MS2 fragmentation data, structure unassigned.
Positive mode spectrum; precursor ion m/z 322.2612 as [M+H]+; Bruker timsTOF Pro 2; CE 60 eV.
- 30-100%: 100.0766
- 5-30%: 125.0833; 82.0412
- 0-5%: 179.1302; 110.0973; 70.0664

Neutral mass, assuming [M+H]+: 322.2612 - 1.0073 = 321.2539 Da.
Exam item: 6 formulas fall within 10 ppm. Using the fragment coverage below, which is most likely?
C14H32FN5O2 -0.2 ppm, 98%
C15H36N3O2P -1.8 ppm, 98%
C17H31N5O +3.3 ppm, 100%
C17H31N5O is favoured by the fragmentation data (+3.3 ppm; RDBE 5).
Assign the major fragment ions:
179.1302 C9H15N4+, loss of C8H17NO
125.0833 C5H9N4+, loss of C12H23NO
100.0766 C5H10NO+, loss of C12H22N4; methylene-morpholinium
82.0412 C3H4N3+, loss of C14H28N2O
Correct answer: CC(C)(C)n1ncnc1CN1CCCC(CN2CCOCC2)C1 with formula C17H31N5O
